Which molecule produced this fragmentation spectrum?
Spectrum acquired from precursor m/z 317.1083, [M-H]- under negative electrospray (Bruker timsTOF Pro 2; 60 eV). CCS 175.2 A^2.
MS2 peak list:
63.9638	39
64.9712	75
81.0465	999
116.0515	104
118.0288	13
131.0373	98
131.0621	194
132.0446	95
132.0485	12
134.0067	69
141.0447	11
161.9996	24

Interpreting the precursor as [M-H]- gives M = 317.1083 + 1.0073, i.e. 318.1156 Da.
Exam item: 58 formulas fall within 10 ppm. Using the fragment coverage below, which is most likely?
C15H18N4O2S +1.7 ppm, 100%
C12H19FN4O3S -1.9 ppm, 99%
C13H23N2O3PS -3.5 ppm, 99%
C14H23ClN2O2S -4.1 ppm, 99%
The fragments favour C15H18N4O2S (+1.7 ppm; RDBE 9).
Consistent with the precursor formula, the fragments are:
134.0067 C7H4NS-, loss of C8H13N3O2
116.0515 C8H6N-, loss of C7H11N3O2S
81.0465 C4H5N2-, loss of C11H12N2O2S
64.9712 HO2S-, loss of C15H16N4
63.9638 O2S-, loss of C15H17N4
Annotated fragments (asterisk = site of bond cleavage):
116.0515 *c1ccc(C#N)cc1C
81.0465 *n1ccnc1C
Output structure Cc1cc(C#N)ccc1S(=O)(=O)NCCCn1ccnc1C, formula C15H18N4O2S.
